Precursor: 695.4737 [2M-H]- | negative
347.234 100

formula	C20H32N2O3
rdbe	6
instrument	Bruker timsTOF Pro 2
collision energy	40 eV
ccs	267.1
